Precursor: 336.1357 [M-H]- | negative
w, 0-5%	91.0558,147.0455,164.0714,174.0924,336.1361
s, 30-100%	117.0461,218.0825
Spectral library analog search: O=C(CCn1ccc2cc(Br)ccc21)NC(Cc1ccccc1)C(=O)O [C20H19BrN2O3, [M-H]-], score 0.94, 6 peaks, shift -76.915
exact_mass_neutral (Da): 337.1426
Possible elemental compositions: C19H19N3O3 (+1.0 ppm), C12H16FN9O2 (+5.6 ppm), C14H17F2N7O (-9.8 ppm); 50 CHNOPSFCl formulas within 10 ppm
Composition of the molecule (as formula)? C19H19N3O3
Write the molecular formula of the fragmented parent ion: C19H18N3O3-
Unsaturation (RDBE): 12
Structure, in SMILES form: O=C(CCn1cnc2ccccc21)NC(Cc1ccccc1)C(=O)O
So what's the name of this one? (2R)-2-[3-(1H-1,3-benzodiazol-1-yl)propanamido]-3-phenylpropanoic acid
Instrument: Bruker timsTOF Pro 2
CE: stepped 20/40/60 eV
CCS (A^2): 185.8
